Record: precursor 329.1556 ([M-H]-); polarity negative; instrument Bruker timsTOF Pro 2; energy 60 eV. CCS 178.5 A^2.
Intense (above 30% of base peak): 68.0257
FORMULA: C16H22N6S
SMILES: Cc1nc(NC(C)Cn2cncn2)c2c(CC(C)C)csc2n1
